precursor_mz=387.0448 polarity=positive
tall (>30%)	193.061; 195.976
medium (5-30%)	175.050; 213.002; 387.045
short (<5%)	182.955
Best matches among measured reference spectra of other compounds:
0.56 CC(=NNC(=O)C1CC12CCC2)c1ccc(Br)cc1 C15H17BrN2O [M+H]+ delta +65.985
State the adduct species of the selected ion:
[M+H]+
State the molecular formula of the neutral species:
C17H15BrN4O2
Give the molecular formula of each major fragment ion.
213.002 C8H10BrN2+; 195.976 C8H7BrN+; 175.050 C9H7N2O2+
Single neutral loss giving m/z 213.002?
C9H6N2O2
Any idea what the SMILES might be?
c1cc(C)oc1-c1cc(C(=O)NN=C(C)c2ccc(Br)cc2)n[nH]1
Instrument:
Orbitrap ID-X
CE:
NCE 30
